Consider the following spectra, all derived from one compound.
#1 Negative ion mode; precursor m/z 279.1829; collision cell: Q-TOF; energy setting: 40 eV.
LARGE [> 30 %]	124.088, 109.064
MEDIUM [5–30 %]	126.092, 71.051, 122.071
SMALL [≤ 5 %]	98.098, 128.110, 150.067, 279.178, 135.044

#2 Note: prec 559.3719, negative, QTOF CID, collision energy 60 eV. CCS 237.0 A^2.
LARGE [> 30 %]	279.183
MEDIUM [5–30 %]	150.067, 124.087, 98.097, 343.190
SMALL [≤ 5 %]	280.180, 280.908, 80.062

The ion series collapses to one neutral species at 280.1902 from 279.1829 as [M-H]-; 280.1896 from 559.3719 as [2M-H]-.
Q: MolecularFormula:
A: C14H24N4O2
Q: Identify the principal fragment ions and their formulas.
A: from the [M-H]- precursor, 126.092 C7H12NO-; 124.088 C6H10N3-; 122.071 C6H8N3-; 109.064 C7H9O-; 71.051 C4H7O-
Q: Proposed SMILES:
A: CCc1cc(NC(=O)N2CCOC(C)(CC)C2)n(C)n1
